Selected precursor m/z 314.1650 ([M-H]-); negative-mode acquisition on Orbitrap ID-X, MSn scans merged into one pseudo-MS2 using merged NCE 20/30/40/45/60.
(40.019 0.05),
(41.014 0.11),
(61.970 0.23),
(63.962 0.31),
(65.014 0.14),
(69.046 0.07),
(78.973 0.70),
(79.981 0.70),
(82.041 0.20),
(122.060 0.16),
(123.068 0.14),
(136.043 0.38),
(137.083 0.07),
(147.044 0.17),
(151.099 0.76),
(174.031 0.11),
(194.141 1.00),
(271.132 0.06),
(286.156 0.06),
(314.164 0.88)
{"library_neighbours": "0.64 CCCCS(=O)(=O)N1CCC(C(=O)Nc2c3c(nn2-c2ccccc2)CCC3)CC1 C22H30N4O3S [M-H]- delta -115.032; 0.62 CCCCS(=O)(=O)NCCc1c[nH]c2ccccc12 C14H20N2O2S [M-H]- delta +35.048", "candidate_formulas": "C11H27FN3O4P (-0.1 ppm), C12H27ClFN3O3 (-0.7 ppm), C13H25N5O2S (-2.0 ppm), C15H26ClN3O2 (+2.9 ppm); 10 CHNOPSFCl formulas within 5 ppm", "formula": "C13H25N5O2S", "precursor_ion": "C13H24N5O2S-", "fragments": "194.141 C9H16N5-; 151.099 C7H11N4-; 136.043 C4H10NO2S-; 79.981 H2NO2S-; 78.973 HNO2S-", "smiles": "CCCCS(=O)(=O)NCCNc1cc(NCC)nc(C)n1"}
